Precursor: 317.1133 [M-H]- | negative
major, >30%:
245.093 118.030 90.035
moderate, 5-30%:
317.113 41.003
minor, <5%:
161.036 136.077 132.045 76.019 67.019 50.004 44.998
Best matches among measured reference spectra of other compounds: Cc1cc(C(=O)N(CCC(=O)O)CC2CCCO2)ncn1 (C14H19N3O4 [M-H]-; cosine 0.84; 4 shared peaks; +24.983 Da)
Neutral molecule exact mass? 318.1216
What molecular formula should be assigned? C16H18N2O5
Report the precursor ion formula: C16H17N2O5-
Canonical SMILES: O=C(O)CCN(C(=O)c1nccc2occc12)C1CCOCC1
Instrument: Orbitrap ID-X, MSn scans merged into one pseudo-MS2
Energy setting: NCE 20/30/40/60 merged
